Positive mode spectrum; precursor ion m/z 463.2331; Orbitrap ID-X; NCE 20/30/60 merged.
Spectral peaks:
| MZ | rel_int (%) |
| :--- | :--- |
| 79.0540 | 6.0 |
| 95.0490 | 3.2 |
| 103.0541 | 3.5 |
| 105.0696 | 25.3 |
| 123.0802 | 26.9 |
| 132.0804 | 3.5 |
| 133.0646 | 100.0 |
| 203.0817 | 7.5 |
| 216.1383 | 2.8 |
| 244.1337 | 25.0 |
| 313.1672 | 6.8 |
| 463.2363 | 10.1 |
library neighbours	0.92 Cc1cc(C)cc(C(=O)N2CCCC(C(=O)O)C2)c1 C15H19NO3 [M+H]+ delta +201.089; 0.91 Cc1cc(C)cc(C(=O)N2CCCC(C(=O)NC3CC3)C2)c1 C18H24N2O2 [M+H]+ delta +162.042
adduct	[M+H]+
neutral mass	462.2267
candidate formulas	C23H34ClF3N2O2 (-0.6 ppm), C20H41Cl2FN2O2S (+1.8 ppm), C26H30N4O4 (-1.9 ppm), C17H32FN8O4P (-2.1 ppm), C20H34F4O7 (+3.8 ppm); 86 CHNOPSFCl formulas within 5 ppm
formula	C26H30N4O4
smiles	Cc1cc(C)cc(C(=O)N2CCCC(C(=O)NCc3cccc(C4(C)NC(=O)NC4=O)c3)C2)c1
